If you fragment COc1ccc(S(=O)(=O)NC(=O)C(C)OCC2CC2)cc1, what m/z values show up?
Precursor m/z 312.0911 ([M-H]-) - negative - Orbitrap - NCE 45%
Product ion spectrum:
197.986 / 100 <C7H4NO4S->
118.029 / 60
171.011 / 34 <C7H7O3S->
134.024 / 33
41.998 / 31 <CNO->
108.021 / 29 <C6H4O2->
312.090 / 13 <C14H18NO5S->
186.022 / 5 <C7H8NO3S->
63.962 / 5 <O2S->
153.996 / 4 <C6H4NO2S->
155.988 / 2 <C6H4O3S->
188.018 / 2
